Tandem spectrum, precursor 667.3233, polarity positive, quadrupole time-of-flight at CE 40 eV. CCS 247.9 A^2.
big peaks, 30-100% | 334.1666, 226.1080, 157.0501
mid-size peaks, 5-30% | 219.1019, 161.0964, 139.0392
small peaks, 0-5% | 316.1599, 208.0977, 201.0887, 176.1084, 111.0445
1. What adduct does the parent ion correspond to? [2M+H]+
2. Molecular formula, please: C18H23NO5
3. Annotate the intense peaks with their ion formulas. 334.1666 C18H24NO5+, 226.1080 C11H16NO4+, 161.0964 C11H13O+, 157.0501 C7H9O4+, 139.0392 C7H7O3+
4. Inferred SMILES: COc1ccc(C2CCCN2C(=O)C2=CC(O)C(O)C(O)C2)cc1
